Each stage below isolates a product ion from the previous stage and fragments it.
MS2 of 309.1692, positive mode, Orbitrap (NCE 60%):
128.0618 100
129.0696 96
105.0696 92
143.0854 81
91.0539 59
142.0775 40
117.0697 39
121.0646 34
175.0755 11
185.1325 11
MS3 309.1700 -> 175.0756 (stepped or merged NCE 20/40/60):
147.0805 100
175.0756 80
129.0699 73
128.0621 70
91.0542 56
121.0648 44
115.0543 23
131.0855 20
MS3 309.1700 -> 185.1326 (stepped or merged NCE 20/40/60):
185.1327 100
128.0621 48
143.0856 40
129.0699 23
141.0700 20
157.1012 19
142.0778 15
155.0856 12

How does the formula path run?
C17H25O5+ -(C6H14O3)-> C11H11O2+
C17H25O5+ -(C3H8O5)-> C14H17+
{"adduct": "[M+H]+", "formula": "C17H24O5", "np_class": "Terpenoids; Sesquiterpenoids; Germacrane sesquiterpenoids", "smiles": "C=C1C(=O)OC2CC(C)=C(C(C)CCCOC(C)=O)C(O)C12", "name": "Inulicin"}
